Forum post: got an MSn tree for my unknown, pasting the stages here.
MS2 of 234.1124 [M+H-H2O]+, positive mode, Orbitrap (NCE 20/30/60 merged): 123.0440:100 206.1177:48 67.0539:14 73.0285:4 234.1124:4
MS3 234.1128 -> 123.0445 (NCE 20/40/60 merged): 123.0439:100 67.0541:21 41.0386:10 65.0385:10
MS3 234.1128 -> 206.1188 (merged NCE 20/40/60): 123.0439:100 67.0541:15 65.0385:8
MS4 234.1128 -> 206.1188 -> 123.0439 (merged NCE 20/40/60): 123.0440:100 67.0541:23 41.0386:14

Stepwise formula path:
C13H16NO3+ -(C6H9NO)-> C7H7O2+
C13H16NO3+ -(CO)-> C12H16NO2+ -(C5H9N)-> C7H7O2+
formula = C13H17NO4
smiles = OC(=O)C1CCCCN1C(=O)c1oc(C)cc1C
